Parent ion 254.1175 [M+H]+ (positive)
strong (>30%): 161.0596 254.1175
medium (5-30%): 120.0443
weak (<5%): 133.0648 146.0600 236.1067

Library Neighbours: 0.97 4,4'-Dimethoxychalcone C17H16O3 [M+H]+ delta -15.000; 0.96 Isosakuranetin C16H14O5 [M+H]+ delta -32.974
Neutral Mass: 253.1103
Candidate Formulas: C16H15NO2 (-0.2 ppm), C8H19N3O4S (+2.4 ppm), C9H15N7S (-2.9 ppm), C11H16ClN5 (+3.2 ppm), C11H18F3NS (-3.9 ppm); 11 CHNOPSFCl formulas within 5 ppm
Formula: C16H15NO2
Fragments: 161.0596 C10H9O2+; 120.0443 C7H6NO+
Smiles: COc1ccc(C=CC(=O)c2ccc(N)cc2)cc1
Name: (2E)-1-(4-aminophenyl)-3-(4-methoxyphenyl)prop-2-en-1-one
Instrument: Orbitrap ID-X
Collision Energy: NCE 20%
